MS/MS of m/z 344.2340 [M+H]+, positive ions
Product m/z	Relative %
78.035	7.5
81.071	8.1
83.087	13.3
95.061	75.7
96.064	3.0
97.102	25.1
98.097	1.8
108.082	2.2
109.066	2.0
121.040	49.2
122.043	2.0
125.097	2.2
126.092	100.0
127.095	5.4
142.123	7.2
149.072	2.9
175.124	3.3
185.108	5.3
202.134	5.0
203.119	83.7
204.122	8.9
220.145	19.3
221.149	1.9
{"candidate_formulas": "C13H29N9S (+0.2 ppm), C11H31FN7O2P (+1.9 ppm), C20H29N3O2 (+2.2 ppm), C17H30F5N (-9.1 ppm), C25H29N (-9.5 ppm); 21 CHNOPSFCl formulas within 10 ppm", "formula": "C20H29N3O2", "fragments": "220.145 C12H18N3O+, 203.119 C12H15N2O+, 126.092 C7H12NO+, 121.040 C6H5N2O+, 97.102 C7H13+, 95.061 C5H7N2+, 83.087 C6H11+, 81.071 C6H9+", "groups": "amide, pyridine", "smiles": "C(=O)(CC1CCCCC1)NC1CCC(C(=O)Nc2cccnc2)CC1", "instrument": "Bruker timsTOF Pro 2", "collision_energy": "40 eV", "ccs": "192.2"}
